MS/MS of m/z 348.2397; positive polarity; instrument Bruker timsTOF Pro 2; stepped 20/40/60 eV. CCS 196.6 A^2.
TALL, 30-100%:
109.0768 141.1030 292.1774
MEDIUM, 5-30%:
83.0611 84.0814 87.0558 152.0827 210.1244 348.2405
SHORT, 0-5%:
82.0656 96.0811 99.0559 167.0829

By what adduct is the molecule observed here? [M+H]+
Formula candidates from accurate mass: C18H29N5O2 (+0.9 ppm), C15H30FN5O3 (-2.4 ppm), C13H30ClN9 (+3.3 ppm), C17H34ClN3O2 (-4.4 ppm), C15H33N5O2S (-8.8 ppm); 12 CHNOPSFCl formulas within 10 ppm
Which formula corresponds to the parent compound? C18H29N5O2
Precursor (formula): C18H30N5O2+
Which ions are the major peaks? 292.1774 C14H22N5O2+, 141.1030 C7H13N2O+, 109.0768 C6H9N2+
2D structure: N1(C(=O)NC(C)c2cn(C(C)(C)C)nc2C)CC(=O)N(CC2CC2)C1
